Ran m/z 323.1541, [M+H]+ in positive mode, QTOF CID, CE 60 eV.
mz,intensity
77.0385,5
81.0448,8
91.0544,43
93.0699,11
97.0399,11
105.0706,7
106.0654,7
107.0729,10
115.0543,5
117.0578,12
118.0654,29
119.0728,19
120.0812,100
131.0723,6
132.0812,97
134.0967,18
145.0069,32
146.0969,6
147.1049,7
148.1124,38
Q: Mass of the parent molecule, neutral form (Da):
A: 322.1463
Q: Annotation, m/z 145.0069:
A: C4H5N2O2S+
Q: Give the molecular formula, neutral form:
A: C15H22N4O2S
Q: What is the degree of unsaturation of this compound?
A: 7
Q: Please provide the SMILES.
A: CCN(CCNS(=O)(=O)c1cnn(C)c1)c1cccc(C)c1
